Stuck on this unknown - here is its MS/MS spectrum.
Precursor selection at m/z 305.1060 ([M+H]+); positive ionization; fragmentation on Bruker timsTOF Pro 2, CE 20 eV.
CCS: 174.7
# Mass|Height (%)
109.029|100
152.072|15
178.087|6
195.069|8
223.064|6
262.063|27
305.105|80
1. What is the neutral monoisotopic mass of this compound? 304.0979
2. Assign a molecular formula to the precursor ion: C16H18ClN2O2+
3. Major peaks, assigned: 262.063 C14H13ClNO2+; 152.072 C8H10NO2+; 109.029 C6H5O2+
4. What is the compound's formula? C16H17ClN2O2
5. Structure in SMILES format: Cc1ccoc1C(=O)N1CCN(c2cccc(Cl)c2)CC1
